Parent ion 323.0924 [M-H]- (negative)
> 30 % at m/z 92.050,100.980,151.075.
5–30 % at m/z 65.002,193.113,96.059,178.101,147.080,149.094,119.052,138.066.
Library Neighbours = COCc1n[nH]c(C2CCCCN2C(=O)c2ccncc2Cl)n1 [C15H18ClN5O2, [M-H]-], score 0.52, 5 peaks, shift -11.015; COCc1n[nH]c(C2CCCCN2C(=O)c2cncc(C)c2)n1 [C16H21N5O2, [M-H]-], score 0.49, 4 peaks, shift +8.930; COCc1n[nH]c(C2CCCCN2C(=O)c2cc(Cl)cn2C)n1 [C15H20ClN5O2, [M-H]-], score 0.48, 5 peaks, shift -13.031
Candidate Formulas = C7H16F4N6O2S (+1.6 ppm), C14H17ClN4O3 (+2.3 ppm), C12H14ClFN8 (-5.3 ppm), C15H20N2O2S2 (+9.4 ppm), C18H17N2O2P (-9.5 ppm); 71 CHNOPSFCl formulas within 10 ppm
Formula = C14H17ClN4O3
Precursor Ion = C14H16ClN4O3-
Smiles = COCc1n[nH]c(C2CCCCN2C(=O)c2ccoc2Cl)n1
Instrument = Bruker timsTOF Pro 2
Collision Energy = 60 eV
Ccs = 174.9
